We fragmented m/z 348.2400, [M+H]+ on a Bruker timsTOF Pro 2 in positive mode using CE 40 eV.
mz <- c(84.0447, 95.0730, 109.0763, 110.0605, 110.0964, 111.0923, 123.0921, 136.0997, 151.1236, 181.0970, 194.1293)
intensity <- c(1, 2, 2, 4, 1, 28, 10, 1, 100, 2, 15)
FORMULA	C18H29N5O2
NAME	3-[(3,5-diethyl-1,2-oxazol-4-yl)methyl]-1-[1-(1,3,5-trimethyl-1H-pyrazol-4-yl)propyl]urea
SMILES	CCc1noc(CC)c1CNC(=O)NC(CC)c1c(C)nn(C)c1C
